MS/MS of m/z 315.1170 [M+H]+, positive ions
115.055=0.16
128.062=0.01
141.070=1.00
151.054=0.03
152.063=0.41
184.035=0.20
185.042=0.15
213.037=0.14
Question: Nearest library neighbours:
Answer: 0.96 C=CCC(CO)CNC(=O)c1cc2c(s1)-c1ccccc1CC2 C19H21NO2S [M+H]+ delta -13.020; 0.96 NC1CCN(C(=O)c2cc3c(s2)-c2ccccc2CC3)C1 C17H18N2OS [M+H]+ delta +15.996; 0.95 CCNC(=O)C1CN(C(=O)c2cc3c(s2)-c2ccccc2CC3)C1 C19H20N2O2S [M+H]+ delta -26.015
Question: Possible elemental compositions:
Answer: C11H24Cl2N4S (-0.5 ppm), C25H14 (+0.6 ppm), C8H20FN6O2PS (+2.3 ppm), C17H18N2O2S (+2.6 ppm), C17H15FN2O3 (+9.7 ppm); 52 CHNOPSFCl formulas within 10 ppm
Question: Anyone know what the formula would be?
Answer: C17H18N2O2S
Question: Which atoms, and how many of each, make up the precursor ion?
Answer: C17H19N2O2S+
Question: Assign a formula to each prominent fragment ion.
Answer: 213.037 C13H9OS+; 185.042 C12H9S+; 184.035 C12H8S+
Question: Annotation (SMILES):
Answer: CC(=O)NCCNC(=O)c1cc2c(s1)-c1ccccc1CC2
Question: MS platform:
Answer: Bruker timsTOF Pro 2
Question: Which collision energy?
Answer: 60 eV
Question: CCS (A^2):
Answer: 176.4
